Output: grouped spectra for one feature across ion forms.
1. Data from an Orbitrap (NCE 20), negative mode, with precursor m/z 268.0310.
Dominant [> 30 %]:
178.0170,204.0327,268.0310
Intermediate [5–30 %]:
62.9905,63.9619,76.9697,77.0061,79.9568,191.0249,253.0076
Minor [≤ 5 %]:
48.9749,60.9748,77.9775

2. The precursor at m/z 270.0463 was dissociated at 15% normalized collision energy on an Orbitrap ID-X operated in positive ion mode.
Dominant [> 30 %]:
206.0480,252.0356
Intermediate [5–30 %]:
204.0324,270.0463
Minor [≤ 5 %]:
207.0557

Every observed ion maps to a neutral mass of 269.0383 from 268.0310 as [M-H]-, 269.0390 from 270.0463 as [M+H]+.
FORMULA	C11H12ClN3OS
FRAGMENTS	from the [M+H]+ precursor, 252.0356 C11H11ClN3S+; 206.0480 C10H9ClN3+; 204.0324 C10H7ClN3+
SMILES	C[S+]([O-])CCNc1ccc2cc(Cl)cnc2n1
